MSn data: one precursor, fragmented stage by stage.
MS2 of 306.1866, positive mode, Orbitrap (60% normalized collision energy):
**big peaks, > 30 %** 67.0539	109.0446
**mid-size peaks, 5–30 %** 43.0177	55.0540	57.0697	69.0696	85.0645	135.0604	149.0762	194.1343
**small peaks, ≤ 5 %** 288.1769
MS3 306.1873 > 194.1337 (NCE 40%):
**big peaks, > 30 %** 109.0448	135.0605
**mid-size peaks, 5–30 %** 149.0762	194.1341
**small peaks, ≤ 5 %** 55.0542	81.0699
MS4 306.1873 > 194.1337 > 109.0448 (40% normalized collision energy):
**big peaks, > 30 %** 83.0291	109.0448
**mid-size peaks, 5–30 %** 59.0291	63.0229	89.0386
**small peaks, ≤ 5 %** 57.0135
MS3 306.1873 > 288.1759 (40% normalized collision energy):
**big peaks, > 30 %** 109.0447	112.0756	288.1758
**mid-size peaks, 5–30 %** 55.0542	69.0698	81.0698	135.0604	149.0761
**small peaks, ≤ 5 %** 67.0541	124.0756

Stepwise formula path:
C18H25FNO2+ -(C6H8O2)-> C12H17FN+ -(C5H11N)-> C7H6F+
C18H25FNO2+ -(H2O)-> C18H23FNO+
1. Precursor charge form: [M+H]+
2. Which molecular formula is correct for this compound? C18H24FNO2
3. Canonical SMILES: O=C(C1CCOCC1)N1CCCCC(c2ccc(F)cc2)C1
